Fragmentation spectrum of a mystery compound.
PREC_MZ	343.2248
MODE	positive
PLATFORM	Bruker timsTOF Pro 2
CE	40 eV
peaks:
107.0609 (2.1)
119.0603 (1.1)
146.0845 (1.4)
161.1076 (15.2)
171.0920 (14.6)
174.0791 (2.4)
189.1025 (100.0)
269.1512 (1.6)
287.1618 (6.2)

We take [M+H]+, so the intact neutral weighs 343.2248 - 1.0073 = 342.2175 Da.
Mass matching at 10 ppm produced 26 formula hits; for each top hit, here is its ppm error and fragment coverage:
C10H28ClFN10 +1.2 ppm, 73%
C15H27FN6O2 -1.3 ppm, 15%
C18H26N6O +2.1 ppm, 100%
C10H30N8O3S +4.0 ppm, 16%
Consensus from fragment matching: C18H26N6O (+2.1 ppm error, RDBE 9).
Formulas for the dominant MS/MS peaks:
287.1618 C14H19N6O+, loss of butene (C4H8)
189.1025 C11H13N2O+, loss of C7H14N4
171.0920 C11H11N2+, loss of C7H16N4O
161.1076 C10H13N2+, loss of C8H14N4O
These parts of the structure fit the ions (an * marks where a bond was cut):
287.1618 *n1ncnc1CNC(=O)C1CN(c2ccccn2)CC1C
189.1025 *C(=O)C1CN(c2ccccn2)CC1C
161.1076 *C1CN(c2ccccn2)CC1C
The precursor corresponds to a C18H26N6O species with structure CC1CN(c2ccccn2)CC1C(=O)NCc1ncnn1C(C)(C)C.
